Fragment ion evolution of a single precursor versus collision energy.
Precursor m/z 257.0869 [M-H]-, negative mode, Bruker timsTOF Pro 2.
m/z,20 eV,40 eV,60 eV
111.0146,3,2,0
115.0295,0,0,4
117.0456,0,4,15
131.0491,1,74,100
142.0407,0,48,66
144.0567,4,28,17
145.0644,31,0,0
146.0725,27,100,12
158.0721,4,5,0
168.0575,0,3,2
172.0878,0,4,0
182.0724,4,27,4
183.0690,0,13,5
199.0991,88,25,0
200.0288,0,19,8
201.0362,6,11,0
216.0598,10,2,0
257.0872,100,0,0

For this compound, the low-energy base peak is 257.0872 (C13H13N4S-) and the high-energy base peak is 131.0491 (C7H5N3-).
Annotate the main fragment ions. 146.0725 C8H8N3-; 145.0644 C8H7N3-; 144.0567 C8H6N3-; 142.0407 C8H4N3-; 131.0491 C7H5N3-; 117.0456 C7H5N2-
Proposed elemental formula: C13H14N4S
Compound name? N-methyl-N-[(2-methyl-1,3-thiazol-5-yl)methyl]-1H-1,3-benzodiazol-2-amine
Molecular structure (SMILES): Cc1ncc(CN(C)c2nc3ccccc3[nH]2)s1
